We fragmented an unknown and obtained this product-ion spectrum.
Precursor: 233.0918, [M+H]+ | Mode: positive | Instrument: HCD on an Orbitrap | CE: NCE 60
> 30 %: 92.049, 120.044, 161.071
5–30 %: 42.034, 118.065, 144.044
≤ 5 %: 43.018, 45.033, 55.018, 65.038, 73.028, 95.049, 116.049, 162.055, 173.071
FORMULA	C12H12N2O3
SMILES	Cc1nc2ccccc2c(=O)n1CCC(=O)O
NAME	3-(2-METHYL-4-OXO-4H-QUINAZOLIN-3-YL)-PROPIONIC ACID
